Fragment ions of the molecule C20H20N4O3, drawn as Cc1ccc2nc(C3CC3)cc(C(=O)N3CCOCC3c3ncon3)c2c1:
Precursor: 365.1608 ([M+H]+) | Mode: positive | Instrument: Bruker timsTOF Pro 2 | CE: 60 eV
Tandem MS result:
intense, > 30 %: 167.074 [C12H9N+],182.097 [C13H12N+],183.105 [C13H13N+]
moderate, 5–30 %: 168.081 [C12H10N+],181.088,194.096 [C14H12N+],209.111 [C14H13N2+],237.139 [C16H17N2+]
faint, ≤ 5 %: 115.055,142.066 [C10H8N+],154.067 [C11H8N+],156.082 [C11H10N+],166.066 [C12H8N+],180.082 [C13H10N+],197.119,208.112,237.103 [C15H13N2O+],239.118 [C15H15N2O+]
